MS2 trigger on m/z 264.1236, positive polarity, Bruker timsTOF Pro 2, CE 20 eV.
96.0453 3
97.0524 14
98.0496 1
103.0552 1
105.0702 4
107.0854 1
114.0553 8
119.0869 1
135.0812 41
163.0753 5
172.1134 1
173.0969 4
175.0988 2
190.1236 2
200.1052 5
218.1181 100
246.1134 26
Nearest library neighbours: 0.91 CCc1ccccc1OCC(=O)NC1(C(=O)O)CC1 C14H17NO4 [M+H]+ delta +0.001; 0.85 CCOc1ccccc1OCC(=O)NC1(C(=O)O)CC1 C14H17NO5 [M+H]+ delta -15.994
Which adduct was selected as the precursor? [M+H]+
Predicted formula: C14H17NO4
What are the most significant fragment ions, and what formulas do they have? 246.1134 C14H16NO3+, 218.1181 C13H16NO2+, 163.0753 C10H11O2+, 135.0812 C9H11O+, 114.0553 C5H8NO2+, 105.0702 C8H9+, 97.0524 C5H7NO+
Annotated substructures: carboxylic acid; amide; benzene ring
Record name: 1-[2-(2,5-dimethylphenoxy)acetamido]cyclopropane-1-carboxylic acid
Structure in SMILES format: Cc1ccc(C)c(OCC(=O)NC2(C(=O)O)CC2)c1
